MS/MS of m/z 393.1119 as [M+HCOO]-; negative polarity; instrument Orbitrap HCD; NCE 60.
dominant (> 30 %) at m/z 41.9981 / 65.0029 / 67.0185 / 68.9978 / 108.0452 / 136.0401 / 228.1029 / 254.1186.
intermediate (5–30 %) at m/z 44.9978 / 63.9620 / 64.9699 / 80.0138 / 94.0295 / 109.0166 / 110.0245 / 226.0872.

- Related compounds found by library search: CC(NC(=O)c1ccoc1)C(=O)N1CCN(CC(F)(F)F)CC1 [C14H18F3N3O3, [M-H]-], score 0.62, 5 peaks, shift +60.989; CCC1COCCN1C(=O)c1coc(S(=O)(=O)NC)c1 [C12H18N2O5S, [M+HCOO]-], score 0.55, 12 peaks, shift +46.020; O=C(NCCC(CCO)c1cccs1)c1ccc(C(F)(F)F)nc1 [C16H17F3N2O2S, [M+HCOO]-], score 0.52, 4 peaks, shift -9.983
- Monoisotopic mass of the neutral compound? 348.1144
- Which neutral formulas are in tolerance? C13H24F3O3PS (+0.3 ppm), C15H22F2N2OS2 (-1.3 ppm), C17H20N2O4S (-2.0 ppm), C13H13F5N6 (+4.3 ppm); 49 CHNOPSFCl formulas within 5 ppm
- Formula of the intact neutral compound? C17H20N2O4S
- Which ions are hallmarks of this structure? 41.9981 = cyanate
- Any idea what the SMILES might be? CNS(=O)(=O)c1cc(C(=O)N2CCC(c3ccccc3C)C2)co1
